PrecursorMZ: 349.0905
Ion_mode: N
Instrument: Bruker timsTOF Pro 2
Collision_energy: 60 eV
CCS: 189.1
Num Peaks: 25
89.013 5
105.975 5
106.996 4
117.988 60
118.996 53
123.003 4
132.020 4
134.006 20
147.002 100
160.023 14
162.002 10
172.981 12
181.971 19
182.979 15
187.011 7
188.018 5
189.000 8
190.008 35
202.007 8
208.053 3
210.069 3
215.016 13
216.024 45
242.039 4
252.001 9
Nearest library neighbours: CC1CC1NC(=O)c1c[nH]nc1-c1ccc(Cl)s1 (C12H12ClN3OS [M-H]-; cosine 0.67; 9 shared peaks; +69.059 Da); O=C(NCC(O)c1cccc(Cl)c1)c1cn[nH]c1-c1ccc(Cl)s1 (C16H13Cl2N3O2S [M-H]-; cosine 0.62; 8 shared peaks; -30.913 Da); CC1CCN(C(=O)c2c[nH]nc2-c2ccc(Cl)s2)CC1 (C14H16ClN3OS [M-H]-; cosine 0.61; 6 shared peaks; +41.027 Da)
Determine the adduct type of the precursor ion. [M-H]-
Candidate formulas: C9H18F4N6S2 (+2.1 ppm), C16H19ClN4OS (+2.8 ppm), C14H21ClFN2O3P (+4.4 ppm); 110 CHNOPSFCl formulas within 10 ppm
Provide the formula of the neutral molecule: C16H19ClN4OS
For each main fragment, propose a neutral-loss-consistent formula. 216.024 C10H6N3OS-; 190.008 C8H4N3OS-; 147.002 C7H3N2S-
Output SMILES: CC1CC(NC(=O)c2c[nH]nc2-c2ccc(Cl)s2)CN1C1CC1
